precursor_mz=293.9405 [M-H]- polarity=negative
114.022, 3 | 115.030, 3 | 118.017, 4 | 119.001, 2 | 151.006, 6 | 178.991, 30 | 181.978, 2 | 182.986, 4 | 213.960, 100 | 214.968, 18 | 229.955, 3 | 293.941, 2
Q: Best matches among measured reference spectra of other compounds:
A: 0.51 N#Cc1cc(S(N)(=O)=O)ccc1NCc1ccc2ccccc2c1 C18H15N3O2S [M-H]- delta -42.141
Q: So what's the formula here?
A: C7H6ClN3O4S2
Q: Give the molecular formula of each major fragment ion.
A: 214.968 C7H4ClN2O2S-; 213.960 C7H3ClN2O2S-; 178.991 C7H3N2O2S-
Q: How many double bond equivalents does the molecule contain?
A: 6
Q: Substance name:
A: chlorothiazide
Q: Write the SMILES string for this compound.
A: NS(=O)(=O)c1cc2c(cc1Cl)NC=NS2(=O)=O
Q: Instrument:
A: Orbitrap ID-X
Q: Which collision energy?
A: NCE 60
